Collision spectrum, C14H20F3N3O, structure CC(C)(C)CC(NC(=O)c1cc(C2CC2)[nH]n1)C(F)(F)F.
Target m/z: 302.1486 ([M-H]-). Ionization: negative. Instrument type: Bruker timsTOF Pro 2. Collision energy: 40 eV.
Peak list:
107.062	88	C6H7N2-
123.081	29
132.057	733	C7H6N3-
139.031	37
144.020	288
147.092	54
148.078	27
164.027	999
175.088	90	C10H11N2O-
184.052	27
185.057	101
186.067	67
191.050	46
205.066	859	C10H8FN3O-
221.097	391	C11H12FN3O-
232.146	44	C13H18N3O-
234.106	34	C12H13FN3O-
235.126	31
242.129	55	C14H16N3O-
262.137	582	C14H17FN3O-
